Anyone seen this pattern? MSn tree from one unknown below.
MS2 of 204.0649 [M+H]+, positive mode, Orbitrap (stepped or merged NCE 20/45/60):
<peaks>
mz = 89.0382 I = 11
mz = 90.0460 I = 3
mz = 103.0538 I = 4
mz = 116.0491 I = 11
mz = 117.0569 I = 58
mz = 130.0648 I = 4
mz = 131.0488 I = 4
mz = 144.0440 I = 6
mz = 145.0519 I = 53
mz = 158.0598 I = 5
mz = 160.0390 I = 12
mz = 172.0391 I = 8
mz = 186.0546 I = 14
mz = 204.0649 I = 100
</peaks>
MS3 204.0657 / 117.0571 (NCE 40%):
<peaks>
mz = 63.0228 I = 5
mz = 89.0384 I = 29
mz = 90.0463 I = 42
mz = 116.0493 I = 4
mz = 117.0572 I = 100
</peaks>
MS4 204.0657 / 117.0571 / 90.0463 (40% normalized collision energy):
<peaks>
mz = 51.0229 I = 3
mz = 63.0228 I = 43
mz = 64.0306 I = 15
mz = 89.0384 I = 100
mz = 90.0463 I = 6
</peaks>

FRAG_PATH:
C11H10NO3+, minus C3H3O3 gives C8H7N+, minus CHN gives C7H6+
Q: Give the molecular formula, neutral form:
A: C11H9NO3
Q: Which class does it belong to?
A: Organoheterocyclic compounds / Isoquinolines and derivatives
Q: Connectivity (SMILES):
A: Cn1cc(C(=O)O)c2ccccc2c1=O
